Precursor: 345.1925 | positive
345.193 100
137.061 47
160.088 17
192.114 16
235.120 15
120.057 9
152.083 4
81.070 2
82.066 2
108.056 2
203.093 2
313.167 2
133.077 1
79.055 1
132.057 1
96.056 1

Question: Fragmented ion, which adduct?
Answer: [M+H]+
Question: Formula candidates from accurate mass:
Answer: C18H24N4O3 (+1.1 ppm), C12H30Cl2N6O (-1.7 ppm), C13H30F2N4S2 (-8.1 ppm), C15H28N4O3S (-8.7 ppm); 43 CHNOPSFCl formulas within 10 ppm
Question: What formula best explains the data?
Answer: C18H24N4O3
Question: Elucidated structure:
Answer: CCc1oc(C(=O)NCC2CC(OC)CN2c2ccncn2)cc1C
Question: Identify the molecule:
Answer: 5-ethyl-N-{[(2R,4R)-4-methoxy-1-(pyrimidin-4-yl)pyrrolidin-2-yl]methyl}-4-methylfuran-2-carboxamide
Question: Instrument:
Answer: Bruker timsTOF Pro 2
Question: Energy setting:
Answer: 20/40/60 eV combined
Question: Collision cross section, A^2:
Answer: 190.8
